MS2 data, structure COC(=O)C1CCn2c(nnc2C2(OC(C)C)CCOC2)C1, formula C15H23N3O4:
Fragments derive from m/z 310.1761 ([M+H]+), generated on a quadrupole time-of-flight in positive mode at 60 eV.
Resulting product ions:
mz=78.035 int=24
mz=95.061 int=25
mz=120.056 int=11 [C6H6N3+]
mz=122.072 int=100 [C6H8N3+]
mz=134.072 int=11 [C7H8N3+]
mz=148.088 int=23 [C8H10N3+]
mz=160.088 int=13 [C9H10N3+]
mz=162.067 int=22 [C8H8N3O+]
mz=162.103 int=38 [C9H12N3+]
mz=182.093 int=19 [C8H12N3O2+]
mz=220.109 int=10 [C11H14N3O2+]
